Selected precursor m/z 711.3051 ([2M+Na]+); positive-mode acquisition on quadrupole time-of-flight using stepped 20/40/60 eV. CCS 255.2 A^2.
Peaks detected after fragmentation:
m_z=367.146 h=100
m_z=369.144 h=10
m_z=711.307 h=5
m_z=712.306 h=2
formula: C16H25FN2O3S
